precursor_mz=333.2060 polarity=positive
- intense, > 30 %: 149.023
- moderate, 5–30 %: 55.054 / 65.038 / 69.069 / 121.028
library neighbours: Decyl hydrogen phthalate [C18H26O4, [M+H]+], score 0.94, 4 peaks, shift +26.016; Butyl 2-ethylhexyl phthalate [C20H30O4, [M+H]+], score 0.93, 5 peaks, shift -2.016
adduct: [M+H]+
formula: C20H28O4
fragments: 149.023 C8H5O3+, 121.028 C7H5O2+, 65.038 C5H5+
smiles: CCCCC1CCC(C(C)OC(=O)c2ccccc2C(=O)O)CC1
instrument: Orbitrap ID-X
collision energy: 60% (normalized)
